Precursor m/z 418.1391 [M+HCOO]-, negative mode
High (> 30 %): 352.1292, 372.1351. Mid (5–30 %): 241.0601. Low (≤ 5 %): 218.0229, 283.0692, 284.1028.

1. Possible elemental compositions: C17H19F4N3O2 (-1.2 ppm), C10H25ClN7O4P (+4.0 ppm), C13H23F3N3O4P (+8.2 ppm); 87 CHNOPSFCl formulas within 10 ppm
2. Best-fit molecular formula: C17H19F4N3O2
3. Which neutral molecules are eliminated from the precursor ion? CH2O2 (formic acid from the adduct) to 372.1351
4. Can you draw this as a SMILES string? O=C(CNc1cc(C(F)(F)F)ccc1F)N1CCN(C(=O)C2CC2)CC1
5. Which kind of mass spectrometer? Bruker timsTOF Pro 2
6. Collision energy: 20 eV
7. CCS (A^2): 194.1
